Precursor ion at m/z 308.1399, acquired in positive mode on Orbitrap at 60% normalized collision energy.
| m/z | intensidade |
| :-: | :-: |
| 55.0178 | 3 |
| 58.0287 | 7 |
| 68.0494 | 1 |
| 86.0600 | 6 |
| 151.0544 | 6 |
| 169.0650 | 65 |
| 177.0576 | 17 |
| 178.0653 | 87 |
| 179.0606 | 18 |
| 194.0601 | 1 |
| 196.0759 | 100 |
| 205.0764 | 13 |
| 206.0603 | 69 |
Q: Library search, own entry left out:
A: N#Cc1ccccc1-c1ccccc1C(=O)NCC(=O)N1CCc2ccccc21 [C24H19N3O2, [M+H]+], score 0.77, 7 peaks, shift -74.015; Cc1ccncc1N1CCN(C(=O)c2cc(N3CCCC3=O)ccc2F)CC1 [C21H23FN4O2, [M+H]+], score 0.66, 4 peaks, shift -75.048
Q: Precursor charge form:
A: [M+H]+
Q: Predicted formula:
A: C18H17N3O2
Q: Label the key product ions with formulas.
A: 206.0603 C14H8NO+; 205.0764 C14H9N2+; 196.0759 C13H10NO+; 178.0653 C13H8N+; 177.0576 C13H7N+
Q: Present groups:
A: amide; nitrile; benzene ring
Q: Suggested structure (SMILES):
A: CNC(=O)CCNC(=O)c1ccccc1-c1ccccc1C#N
